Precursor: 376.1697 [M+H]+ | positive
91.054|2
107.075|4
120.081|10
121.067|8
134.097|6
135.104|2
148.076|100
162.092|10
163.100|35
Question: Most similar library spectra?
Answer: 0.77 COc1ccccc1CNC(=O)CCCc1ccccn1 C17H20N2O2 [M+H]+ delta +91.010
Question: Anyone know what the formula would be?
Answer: C19H25N3O3S
Question: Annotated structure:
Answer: O=S(=O)(c1cn(CC2CC2)c(CC)n1)N1CCOc2c(C)cc(C)cc21
Question: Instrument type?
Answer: Bruker timsTOF Pro 2
Question: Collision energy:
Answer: 60 eV
Question: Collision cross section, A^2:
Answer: 185.3
